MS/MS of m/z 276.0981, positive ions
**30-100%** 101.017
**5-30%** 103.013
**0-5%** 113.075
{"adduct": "[M+H]+", "neutral_mass": "275.0904", "candidate_formulas": "C11H15F2N3OS (+1.6 ppm), C6H19ClN5O3P (-2.1 ppm), C7H18ClN3O6 (+8.8 ppm); 28 CHNOPSFCl formulas within 10 ppm", "formula": "C11H15F2N3OS", "groups": "amide", "smiles": "Cc1nnsc1C(=O)NCC1CCC(F)(F)CC1", "instrument": "Bruker timsTOF Pro 2", "collision_energy": "40 eV", "ccs": "165.7"}
